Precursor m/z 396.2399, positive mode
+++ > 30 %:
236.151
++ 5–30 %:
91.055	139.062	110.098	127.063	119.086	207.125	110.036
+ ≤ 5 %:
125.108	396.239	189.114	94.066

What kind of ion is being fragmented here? [M+H]+. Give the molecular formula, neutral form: C22H29N5O2. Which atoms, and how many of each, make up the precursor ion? C22H30N5O2+. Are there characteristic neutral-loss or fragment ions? 91.055 = benzyl/tropylium. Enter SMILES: CCC(CC(=O)N1CCC2(CCN(C(=O)c3ncn(C)n3)C2)C1)c1ccccc1. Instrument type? Bruker timsTOF Pro 2. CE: 40 eV. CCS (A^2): 189.5.
